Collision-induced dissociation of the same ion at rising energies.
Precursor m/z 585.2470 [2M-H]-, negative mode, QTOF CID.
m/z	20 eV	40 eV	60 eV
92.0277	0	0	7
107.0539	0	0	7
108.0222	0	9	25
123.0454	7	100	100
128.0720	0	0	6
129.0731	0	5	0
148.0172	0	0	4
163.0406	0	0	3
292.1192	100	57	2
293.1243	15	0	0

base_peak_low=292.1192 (C15H18NO5-); base_peak_high=123.0454 (C7H7O2-)
Peak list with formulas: 292.1192 C15H18NO5-, 123.0454 C7H7O2-, 108.0222 C6H4O2-
What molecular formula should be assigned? C15H19NO5
Best-matching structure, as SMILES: COc1cccc(OCC(=O)N2CCCC2(C)C(=O)O)c1
